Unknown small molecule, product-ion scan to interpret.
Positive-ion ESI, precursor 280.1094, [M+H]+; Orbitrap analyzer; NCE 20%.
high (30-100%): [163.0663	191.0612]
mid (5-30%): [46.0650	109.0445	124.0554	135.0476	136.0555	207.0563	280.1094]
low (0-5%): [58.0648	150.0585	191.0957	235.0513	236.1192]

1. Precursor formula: C13H15FN3O3+
2. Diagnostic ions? 109.0445 = fluorobenzyl
3. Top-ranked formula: C13H14FN3O3
4. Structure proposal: CN(C)C(=O)Cn1c(Cc2ccc(F)cc2)noc1=O
